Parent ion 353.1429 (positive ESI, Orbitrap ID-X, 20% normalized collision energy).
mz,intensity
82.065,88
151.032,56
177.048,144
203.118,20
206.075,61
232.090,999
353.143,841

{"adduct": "[M+H]+", "formula": "C19H20N4OS", "smiles": "O=C(CN1CCN(c2nc3ccccc3s2)CC1)Nc1ccccc1"}
